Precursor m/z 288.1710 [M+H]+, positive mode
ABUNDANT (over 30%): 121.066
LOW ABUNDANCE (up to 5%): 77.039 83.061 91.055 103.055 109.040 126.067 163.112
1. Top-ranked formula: C16H21N3O2
2. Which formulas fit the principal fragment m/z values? 121.066 C8H9O+, 77.039 C6H5+
3. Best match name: 1-methyl-N-[(2-methyl-4-propoxyphenyl)methyl]-1H-pyrazole-5-carboxamide
4. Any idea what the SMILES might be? CCCOc1ccc(CNC(=O)c2ccnn2C)c(C)c1
5. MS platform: Bruker timsTOF Pro 2
6. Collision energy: 40 eV
7. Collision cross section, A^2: 184.8
